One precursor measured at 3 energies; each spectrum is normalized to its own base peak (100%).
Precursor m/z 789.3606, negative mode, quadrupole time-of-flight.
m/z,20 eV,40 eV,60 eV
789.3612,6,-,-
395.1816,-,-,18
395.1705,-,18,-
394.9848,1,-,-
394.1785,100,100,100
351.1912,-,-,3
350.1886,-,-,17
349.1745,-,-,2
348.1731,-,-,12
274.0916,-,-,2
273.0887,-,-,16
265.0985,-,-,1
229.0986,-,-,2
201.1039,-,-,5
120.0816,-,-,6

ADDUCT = [2M-H]-
FRAGMENTS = 394.1785 C22H24N3O4-, 350.1886 C21H24N3O2-, 348.1731 C21H22N3O2-, 273.0887 C14H13N2O4-
FORMULA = C22H25N3O4
SMILES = CC(C)(C(=O)Nc1cccc(C(=O)N2CCCCC2C(=O)O)c1)c1cccnc1
